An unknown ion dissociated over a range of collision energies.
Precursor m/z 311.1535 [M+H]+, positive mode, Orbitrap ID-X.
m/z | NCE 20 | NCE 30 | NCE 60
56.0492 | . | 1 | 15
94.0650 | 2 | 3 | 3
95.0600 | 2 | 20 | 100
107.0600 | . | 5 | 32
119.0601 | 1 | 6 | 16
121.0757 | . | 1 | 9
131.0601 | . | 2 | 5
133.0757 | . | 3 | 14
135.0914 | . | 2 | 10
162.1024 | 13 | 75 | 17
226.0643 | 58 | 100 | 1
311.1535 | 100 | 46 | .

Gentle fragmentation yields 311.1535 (C14H23N4O2S+) as the main ion, while stronger fragmentation makes 95.0600 (C5H7N2+) the main ion.
1. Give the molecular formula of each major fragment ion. 226.0643 C9H12N3O2S+, 162.1024 C9H12N3+, 135.0914 C8H11N2+, 133.0757 C8H9N2+, 119.0601 C7H7N2+, 107.0600 C6H7N2+, 95.0600 C5H7N2+, 56.0492 C3H6N+
2. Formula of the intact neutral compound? C14H22N4O2S
3. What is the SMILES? O=S(=O)(N1CCCCC1)N1CCN(c2ccccn2)CC1
